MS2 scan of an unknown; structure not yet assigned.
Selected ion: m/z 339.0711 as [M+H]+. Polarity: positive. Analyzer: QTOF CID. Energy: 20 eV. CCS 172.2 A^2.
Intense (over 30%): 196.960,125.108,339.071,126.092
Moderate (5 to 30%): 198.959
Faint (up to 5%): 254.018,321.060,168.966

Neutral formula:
C15H19BrN2O2
Common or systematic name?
3-bromo-2-methyl-N-[1-(2-oxopyrrolidin-1-yl)propan-2-yl]benzamide
SMILES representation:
c1cc(Br)c(C)c(C(=O)NC(C)CN2CCCC2=O)c1
